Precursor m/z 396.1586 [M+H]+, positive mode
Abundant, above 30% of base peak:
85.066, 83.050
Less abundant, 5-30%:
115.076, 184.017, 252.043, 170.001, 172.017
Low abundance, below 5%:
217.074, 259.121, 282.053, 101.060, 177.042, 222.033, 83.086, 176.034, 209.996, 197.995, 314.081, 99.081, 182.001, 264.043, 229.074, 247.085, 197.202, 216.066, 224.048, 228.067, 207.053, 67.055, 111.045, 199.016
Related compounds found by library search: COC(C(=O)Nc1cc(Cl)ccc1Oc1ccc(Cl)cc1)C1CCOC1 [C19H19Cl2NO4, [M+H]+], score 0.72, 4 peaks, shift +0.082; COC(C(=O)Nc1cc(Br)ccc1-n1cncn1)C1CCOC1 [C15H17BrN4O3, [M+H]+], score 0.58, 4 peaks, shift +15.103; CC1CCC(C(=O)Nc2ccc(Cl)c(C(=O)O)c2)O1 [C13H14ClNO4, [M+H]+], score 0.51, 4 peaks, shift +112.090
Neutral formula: C20H26ClNO5
Molecule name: N-(6-chloro-1,3-dioxaindan-5-yl)-N-cyclohexyl-2-methoxy-2-(oxolan-3-yl)acetamide
Structure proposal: C1CCCCC1N(C(=O)C(OC)C1CCOC1)c1cc2c(cc1Cl)OCO2
Instrument: Bruker timsTOF Pro 2
Energy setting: 40 eV
